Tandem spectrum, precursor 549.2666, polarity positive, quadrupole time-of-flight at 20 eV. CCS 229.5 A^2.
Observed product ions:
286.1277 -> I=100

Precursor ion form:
[2M+Na]+
Formula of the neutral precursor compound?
C12H17N5O2
